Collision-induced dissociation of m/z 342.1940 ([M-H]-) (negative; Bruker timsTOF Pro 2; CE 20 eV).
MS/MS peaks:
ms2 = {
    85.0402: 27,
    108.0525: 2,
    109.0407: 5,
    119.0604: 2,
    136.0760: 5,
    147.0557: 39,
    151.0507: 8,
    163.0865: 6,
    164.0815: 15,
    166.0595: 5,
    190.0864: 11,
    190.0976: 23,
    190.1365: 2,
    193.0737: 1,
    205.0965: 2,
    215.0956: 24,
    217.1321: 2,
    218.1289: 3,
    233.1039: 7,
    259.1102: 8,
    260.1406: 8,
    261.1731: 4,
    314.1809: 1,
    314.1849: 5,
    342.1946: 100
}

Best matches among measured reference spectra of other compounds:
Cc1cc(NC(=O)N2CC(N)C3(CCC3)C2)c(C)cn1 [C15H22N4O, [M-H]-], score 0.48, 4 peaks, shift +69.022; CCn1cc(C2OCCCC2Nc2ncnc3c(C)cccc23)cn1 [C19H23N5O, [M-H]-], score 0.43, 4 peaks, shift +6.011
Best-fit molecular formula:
C18H25N5O2
Product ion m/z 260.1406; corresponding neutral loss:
C4H6N2
Please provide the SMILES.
C#CCCC1(CCC(=O)NC(C)c2nc(C3CCCCC3)no2)N=N1
